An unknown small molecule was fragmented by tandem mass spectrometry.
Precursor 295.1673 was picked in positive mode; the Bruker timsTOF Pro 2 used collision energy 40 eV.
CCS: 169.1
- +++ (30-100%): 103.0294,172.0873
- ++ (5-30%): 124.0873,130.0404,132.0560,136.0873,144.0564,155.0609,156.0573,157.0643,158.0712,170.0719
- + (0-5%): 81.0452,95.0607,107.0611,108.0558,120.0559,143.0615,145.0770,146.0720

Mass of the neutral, [M+H]+ basis: 295.1673 - 1.0073 = 294.1600 Da
Candidates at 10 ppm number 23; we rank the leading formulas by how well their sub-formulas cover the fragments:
C16H18N6 +2.5 ppm, 98%
C13H19FN6O -1.4 ppm, 92%
C13H22N6S -9.0 ppm, 91%
Formula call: C16H18N6 | +2.5 ppm | RDBE 11
Given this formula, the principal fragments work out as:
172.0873 C10H10N3+, loss of C6H9N3
170.0719 C10H8N3+, loss of C6H11N3
157.0643 C9H7N3+, loss of C7H12N3
144.0564 C8H6N3+, loss of C8H13N3
103.0294 C6H3N2+, loss of C10H16N4
Matched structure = 6-(3-{methyl[(pyrimidin-2-yl)methyl]amino}pyrrolidin-1-yl)pyridine-3-carbonitrile, C16H18N6, CN(Cc1ncccn1)C1CCN(c2ccc(C#N)cn2)C1
